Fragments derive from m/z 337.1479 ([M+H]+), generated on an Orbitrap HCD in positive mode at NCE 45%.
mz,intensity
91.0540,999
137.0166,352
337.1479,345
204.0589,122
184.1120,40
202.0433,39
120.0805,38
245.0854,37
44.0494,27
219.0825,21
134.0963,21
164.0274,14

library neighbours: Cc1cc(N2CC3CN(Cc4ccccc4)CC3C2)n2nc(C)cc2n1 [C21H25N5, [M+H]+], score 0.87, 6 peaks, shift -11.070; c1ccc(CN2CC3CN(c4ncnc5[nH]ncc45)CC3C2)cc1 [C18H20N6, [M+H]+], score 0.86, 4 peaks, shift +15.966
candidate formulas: C19H20N4S (-0.7 ppm), C13H19F3N4O3 (-0.9 ppm), C8H22F2N6O4S (+4.4 ppm); 28 CHNOPSFCl formulas within 5 ppm
formula: C19H20N4S
neutral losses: C7H8 (toluene) to 245.0854
diagnostic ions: 91.0540 = benzyl/tropylium
smiles: c1ccc(CN2CC3CN(c4nc5cnccc5s4)CC3C2)cc1
